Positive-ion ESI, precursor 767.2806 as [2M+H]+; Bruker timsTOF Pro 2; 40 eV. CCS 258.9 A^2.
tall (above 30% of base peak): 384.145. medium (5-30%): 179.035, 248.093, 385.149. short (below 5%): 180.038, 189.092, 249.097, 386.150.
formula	C21H21NO6
fragments	384.145 C21H22NO6+; 248.093 C13H14NO4+; 189.092 C12H13O2+; 179.035 C9H7O4+
rdbe	12
smiles	C1COc2cccc(C3CCCN3C(=O)c3cccc(OCC(=O)O)c3)c2O1
